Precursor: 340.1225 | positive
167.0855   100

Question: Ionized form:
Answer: [M+H]+
Question: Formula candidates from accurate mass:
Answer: C15H19FN3O3P (+1.2 ppm), C11H20Cl2FN7 (+3.2 ppm), C12H17F4N5S (+3.4 ppm), C14H18FN5O2S (-3.8 ppm), C19H18ClN3O (+4.1 ppm); 31 CHNOPSFCl formulas within 5 ppm
Question: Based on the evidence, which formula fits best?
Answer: C19H18ClN3O
Question: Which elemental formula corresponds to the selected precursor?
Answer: C19H19ClN3O+
Question: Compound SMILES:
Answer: C(NC(=O)c1nn(C)c(C)c1Cl)(c1ccccc1)c1ccccc1
Question: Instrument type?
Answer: Orbitrap ID-X
Question: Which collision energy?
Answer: NCE 20
